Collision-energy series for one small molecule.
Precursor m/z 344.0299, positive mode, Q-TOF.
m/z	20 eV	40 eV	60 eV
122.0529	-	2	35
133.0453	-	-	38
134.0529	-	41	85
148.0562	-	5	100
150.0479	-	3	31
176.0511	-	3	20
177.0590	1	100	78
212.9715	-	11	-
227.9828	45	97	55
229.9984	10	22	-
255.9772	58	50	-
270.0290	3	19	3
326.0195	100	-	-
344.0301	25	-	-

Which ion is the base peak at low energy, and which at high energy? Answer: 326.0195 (C14H14BrFNO2+) and 148.0562 (C9H7FN+), respectively.
- Ion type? [M+H]+
- Assigned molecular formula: C14H15BrFNO3
- Identify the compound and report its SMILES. CC(C)(C(=O)O)C(=O)N1CCc2cc(F)cc(Br)c2C1
